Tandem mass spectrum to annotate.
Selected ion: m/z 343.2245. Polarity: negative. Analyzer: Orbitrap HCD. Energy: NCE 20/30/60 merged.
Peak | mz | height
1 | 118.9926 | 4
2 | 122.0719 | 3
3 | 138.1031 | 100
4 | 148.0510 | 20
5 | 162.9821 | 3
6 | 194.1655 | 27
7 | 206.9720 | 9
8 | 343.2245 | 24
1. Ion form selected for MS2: [M-H]-
2. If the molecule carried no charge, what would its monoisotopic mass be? 344.2325
3. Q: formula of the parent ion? C18H27N6O-
4. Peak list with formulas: 194.1655 C11H20N3-, 148.0510 C7H6N3O-, 138.1031 C7H12N3-, 122.0719 C6H8N3-
5. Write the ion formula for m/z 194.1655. C11H20N3-
6. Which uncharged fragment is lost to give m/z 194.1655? C7H7N3O
7. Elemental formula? C18H28N6O
8. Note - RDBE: 8
9. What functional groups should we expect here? urea, pyrazole, pyrimidine
10. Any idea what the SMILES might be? Cc1nccc(CNC(=O)Nc2cc(C(C)(C)C)nn2C(C)(C)C)n1
